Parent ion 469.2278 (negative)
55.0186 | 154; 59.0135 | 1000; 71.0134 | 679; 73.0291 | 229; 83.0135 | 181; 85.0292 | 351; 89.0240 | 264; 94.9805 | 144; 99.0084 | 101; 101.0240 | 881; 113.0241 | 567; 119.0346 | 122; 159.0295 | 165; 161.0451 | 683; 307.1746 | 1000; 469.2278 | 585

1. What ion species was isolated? [M-H]-
2. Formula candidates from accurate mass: C28H30F4N2 (+1.2 ppm), C18H34N10OS2 (-1.6 ppm), C20H38O12 (-2.7 ppm), C22H41ClF2N2S2 (-3.6 ppm); 83 CHNOPSFCl formulas within 5 ppm
3. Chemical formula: C20H38O12
4. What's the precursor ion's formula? C20H37O12-
5. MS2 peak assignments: 307.1746 C14H27O7-, 101.0240 C4H5O3-, 59.0135 C2H3O2-
6. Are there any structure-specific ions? 113.0241 = hexuronic-acid or hexose ring fragment, 59.0135 = acetate or sugar cross-ring ion
7. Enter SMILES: CC(C)CCC(O)CCOC1OC(CO)C(O)C(O)C1OC1OC(CO)C(O)C(O)C1O
8. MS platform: Orbitrap ID-X
9. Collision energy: merged NCE 20/30/60
